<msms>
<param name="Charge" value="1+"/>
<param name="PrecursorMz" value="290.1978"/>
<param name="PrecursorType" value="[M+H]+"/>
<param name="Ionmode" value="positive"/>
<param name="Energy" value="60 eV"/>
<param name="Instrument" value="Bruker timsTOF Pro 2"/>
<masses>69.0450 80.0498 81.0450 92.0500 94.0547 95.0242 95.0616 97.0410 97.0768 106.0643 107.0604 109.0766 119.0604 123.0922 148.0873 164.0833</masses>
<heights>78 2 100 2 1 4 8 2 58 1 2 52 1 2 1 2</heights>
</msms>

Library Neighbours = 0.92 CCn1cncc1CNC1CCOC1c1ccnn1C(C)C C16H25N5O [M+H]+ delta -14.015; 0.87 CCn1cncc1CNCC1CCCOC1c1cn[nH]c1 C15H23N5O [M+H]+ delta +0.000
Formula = C15H23N5O
Fragments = 109.0766 C6H9N2+, 97.0768 C5H9N2+, 95.0616 C5H7N2+, 95.0242 C4H3N2O+, 81.0450 C4H5N2+, 69.0450 C3H5N2+
Smiles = CCn1cncc1CNC1CCOC1c1ccnn1CC
Name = (2S,3S)-N-[(1-ethyl-1H-imidazol-5-yl)methyl]-2-(1-ethyl-1H-pyrazol-5-yl)oxolan-3-amine
